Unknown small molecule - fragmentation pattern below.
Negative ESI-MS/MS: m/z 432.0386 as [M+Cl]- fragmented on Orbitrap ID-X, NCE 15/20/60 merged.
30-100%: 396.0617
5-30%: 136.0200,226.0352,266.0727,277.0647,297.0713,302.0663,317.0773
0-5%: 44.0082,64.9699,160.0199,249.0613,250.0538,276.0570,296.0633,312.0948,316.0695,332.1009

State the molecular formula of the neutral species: C17H14F3N3O3S. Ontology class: Organoheterocyclic compounds > Azoles > Pyrazoles. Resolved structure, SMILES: COc1ccc(-c2cc(C(F)F)nn2-c2ccc(S(N)(=O)=O)cc2)cc1F. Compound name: Deracoxib.
